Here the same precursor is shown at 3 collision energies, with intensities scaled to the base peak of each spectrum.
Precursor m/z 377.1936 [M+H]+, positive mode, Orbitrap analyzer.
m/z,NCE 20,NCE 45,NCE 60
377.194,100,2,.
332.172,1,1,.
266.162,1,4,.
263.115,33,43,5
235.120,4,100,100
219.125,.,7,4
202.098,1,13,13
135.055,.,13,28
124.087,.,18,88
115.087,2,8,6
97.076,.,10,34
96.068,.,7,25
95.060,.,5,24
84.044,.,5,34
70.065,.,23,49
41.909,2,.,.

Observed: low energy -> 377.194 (C17H25N6O4+) base peak; high energy -> 235.120 (C11H15N4O2+) base peak.
What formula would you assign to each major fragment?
263.115 C12H15N4O3+, 235.120 C11H15N4O2+, 202.098 C11H12N3O+, 135.055 C7H7N2O+, 124.087 C6H10N3+, 97.076 C5H9N2+, 96.068 C5H8N2+, 95.060 C5H7N2+
What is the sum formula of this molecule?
C17H24N6O4
Compound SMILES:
Cn1cncc1CC(NC(=O)C1CCC(=O)N1)C(=O)N1CCCC1C(N)=O
Putative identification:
L-Prolinamide,5-oxo-L-prolyl-3-methyl-L-histidyl-
